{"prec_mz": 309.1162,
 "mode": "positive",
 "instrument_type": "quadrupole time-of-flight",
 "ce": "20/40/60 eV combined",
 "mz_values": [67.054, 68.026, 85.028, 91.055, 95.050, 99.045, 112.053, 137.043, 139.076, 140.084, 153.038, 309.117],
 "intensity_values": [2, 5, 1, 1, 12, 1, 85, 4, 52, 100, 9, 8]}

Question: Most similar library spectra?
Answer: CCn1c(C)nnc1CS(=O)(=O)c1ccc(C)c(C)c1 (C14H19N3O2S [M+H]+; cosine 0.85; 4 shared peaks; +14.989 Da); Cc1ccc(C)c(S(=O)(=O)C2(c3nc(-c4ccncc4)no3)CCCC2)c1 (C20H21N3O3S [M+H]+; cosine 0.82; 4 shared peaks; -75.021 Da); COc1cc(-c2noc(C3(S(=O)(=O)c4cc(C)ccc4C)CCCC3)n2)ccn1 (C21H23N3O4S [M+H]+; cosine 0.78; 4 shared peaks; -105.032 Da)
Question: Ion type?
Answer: [M+H-H2O]+
Question: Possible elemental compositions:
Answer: C17H18N4OS (-2.0 ppm), C16H22O5S (+2.1 ppm), C17H15FN4O2 (+4.9 ppm), C9H16F6N4O2 (+5.3 ppm), C17H23FOS2 (+6.3 ppm); 54 CHNOPSFCl formulas within 10 ppm
Question: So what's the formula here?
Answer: C16H22O5S
Question: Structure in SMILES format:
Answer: Cc1ccc(S(=O)(=O)C2(C(=O)OCCO)CCCC2)cc1C
